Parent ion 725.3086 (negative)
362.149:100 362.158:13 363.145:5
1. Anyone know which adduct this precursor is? [2M-H]-
2. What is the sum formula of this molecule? C21H21N3O3
3. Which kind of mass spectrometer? Bruker timsTOF Pro 2
4. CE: 20 eV
5. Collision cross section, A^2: 283.1
